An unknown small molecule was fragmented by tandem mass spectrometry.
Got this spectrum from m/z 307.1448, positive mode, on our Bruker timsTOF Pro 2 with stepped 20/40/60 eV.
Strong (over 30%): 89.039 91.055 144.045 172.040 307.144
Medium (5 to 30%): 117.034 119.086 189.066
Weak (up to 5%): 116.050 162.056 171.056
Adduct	[M+H]+
Formula	C19H18N2O2
Groups	amide, benzene ring, pyridine
Smiles	CC(CNC(=O)c1cc2ccccc2c(=O)[nH]1)c1ccccc1
